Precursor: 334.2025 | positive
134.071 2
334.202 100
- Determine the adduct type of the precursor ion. [M+H]+
- Formulas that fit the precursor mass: C16H28FNO5 (+0.2 ppm), C20H23N5 (-0.4 ppm), C19H27NO4 (+3.6 ppm), C17H29F2NOS (+4.3 ppm), C9H26ClF2N9 (-4.7 ppm); 10 CHNOPSFCl formulas within 5 ppm
- Which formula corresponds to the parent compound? C20H23N5
- Proposed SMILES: Cc1cc2ncnc(N3CC4CN(Cc5ccccc5)CC4C3)c2[nH]1
- Instrument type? Orbitrap ID-X
- CE: 20% (normalized)
